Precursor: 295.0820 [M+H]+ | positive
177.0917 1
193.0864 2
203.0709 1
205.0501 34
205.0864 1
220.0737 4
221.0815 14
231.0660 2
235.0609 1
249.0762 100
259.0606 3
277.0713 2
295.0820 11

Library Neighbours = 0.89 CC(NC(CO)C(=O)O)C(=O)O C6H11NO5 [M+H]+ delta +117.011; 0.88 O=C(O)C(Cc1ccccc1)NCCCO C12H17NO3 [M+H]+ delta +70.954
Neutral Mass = 294.0740
Candidate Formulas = C10H10F4N4O2 (+2.5 ppm), C14H14O7 (+2.6 ppm), C10H18F4OS2 (+4.1 ppm); 23 CHNOPSFCl formulas within 5 ppm
Formula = C14H14O7
Neutral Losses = CH2O2 (formic acid (or H2O + CO)) to 249.0762
Smiles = c1(OC)cc(OC)cc2cc(CC(O)C(=O)O)oc(=O)c12
Instrument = Orbitrap ID-X
Collision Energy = NCE 30
